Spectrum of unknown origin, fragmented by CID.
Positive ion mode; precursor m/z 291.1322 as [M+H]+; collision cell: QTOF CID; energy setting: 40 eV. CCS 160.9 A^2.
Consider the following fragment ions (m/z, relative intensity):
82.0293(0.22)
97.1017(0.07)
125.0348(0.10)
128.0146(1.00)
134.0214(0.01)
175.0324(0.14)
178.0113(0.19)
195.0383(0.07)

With [M+H]+ as the ion type, we get M = 291.1322 - 1.0073 = 290.1249.
A 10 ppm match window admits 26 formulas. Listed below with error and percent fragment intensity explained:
C8H15FN8O3 -0.7 ppm, 89%
C13H17F3N2O2 +2.5 ppm, 100%
C11H14N8O2 +3.3 ppm, 92%
Flag: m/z 175.0324 has no C11H14N8O2-derived formula; C13H17F3N2O2 gives C6H5F2N2O2+.
On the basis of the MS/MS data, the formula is C13H17F3N2O2 (+2.5 ppm; 5 rings and double bonds).
Fragments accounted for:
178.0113 C6H3F3NO2+, loss of C7H15N
175.0324 C6H5F2N2O2+, loss of C7H13F
125.0348 C5H5N2O2+, loss of C8H13F3
97.1017 C7H13+, loss of C6H5F3N2O2
82.0293 C4H4NO+, loss of C9H14F3NO
Each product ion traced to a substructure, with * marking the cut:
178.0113 *C(=O)c1c(C)noc1C(F)(F)F
125.0348 *NC(=O)c1c(C)noc1*
97.1017 *C1CCC(C)CC1
82.0293 *c1onc(C)c1*
Spectrum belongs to 3-methyl-N-(4-methylcyclohexyl)-5-(trifluoromethyl)-1,2-oxazole-4-carboxamide (C13H17F3N2O2); structure given as Cc1noc(C(F)(F)F)c1C(=O)NC1CCC(C)CC1.
Some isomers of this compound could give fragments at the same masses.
